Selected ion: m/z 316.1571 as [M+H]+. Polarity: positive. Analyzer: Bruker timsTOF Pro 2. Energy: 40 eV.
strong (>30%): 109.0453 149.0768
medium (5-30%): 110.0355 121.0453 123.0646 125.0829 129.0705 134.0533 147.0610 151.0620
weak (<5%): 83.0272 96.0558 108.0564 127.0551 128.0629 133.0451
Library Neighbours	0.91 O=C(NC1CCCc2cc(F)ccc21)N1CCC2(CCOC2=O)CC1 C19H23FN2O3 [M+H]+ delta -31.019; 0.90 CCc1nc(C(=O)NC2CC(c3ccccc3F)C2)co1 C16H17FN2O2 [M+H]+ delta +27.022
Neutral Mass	315.1495
Formula	C16H18FN5O
Smiles	O=C(NC1CC(c2ccc(F)cc2)C1)N1CCn2ncnc2C1
